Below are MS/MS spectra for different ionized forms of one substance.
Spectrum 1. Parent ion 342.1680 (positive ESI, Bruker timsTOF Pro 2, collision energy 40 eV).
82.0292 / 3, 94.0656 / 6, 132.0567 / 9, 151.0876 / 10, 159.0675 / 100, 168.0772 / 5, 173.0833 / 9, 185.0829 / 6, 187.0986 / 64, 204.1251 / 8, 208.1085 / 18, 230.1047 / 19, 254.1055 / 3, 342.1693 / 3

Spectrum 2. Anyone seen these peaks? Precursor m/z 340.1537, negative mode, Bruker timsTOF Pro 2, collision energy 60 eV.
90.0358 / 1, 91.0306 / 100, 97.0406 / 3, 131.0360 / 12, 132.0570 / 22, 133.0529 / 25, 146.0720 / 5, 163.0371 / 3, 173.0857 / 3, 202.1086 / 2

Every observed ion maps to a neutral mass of 341.1607 from 342.1680 as [M+H]+, 341.1610 from 340.1537 as [M-H]-.
Write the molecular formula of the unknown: C16H19N7O2. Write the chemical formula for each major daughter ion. from the [M+H]+ precursor, 208.1085 C10H14N3O2+; 187.0986 C10H11N4+; 173.0833 C9H9N4+; 159.0675 C8H7N4+; 132.0567 C7H6N3+. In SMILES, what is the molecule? c1cc2c(NC3CCN(c4cc(=O)n(C)c(=O)n4C)C3)ncnn2c1.
